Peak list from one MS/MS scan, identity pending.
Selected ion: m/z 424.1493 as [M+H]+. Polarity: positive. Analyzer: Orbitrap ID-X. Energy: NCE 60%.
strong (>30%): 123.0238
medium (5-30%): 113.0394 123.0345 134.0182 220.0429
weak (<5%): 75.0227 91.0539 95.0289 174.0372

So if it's [M+H]+, the molecule itself is 424.1493 - 1.0073 = 423.1420 Da.
Candidates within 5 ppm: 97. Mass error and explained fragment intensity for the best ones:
C24H26NO2PS -0.4 ppm, 99%
C23H22FN3O2S +0.8 ppm, 100%
C15H18FN9O5 +1.3 ppm, 92%
C20H23F2N3O3S -1.9 ppm, 100%
Candidates C23H22FN3O2S and C20H23F2N3O3S share identical fragment coverage; final call C23H22FN3O2S (+0.8 ppm, RDBE 14).
Fragment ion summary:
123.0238 C7H4FO+, loss of C16H19N3OS
91.0539 C7H7+, loss of C16H16FN3O2S; benzyl/tropylium
Fragment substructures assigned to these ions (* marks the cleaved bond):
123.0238 *C(=O)c1ccc(F)cc1
91.0539 *Cc1ccccc1
We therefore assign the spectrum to O=C(c1ccc(F)cc1)N1CCCN(C(=O)c2csc(Cc3ccccc3)n2)CC1, a compound of formula C23H22FN3O2S.
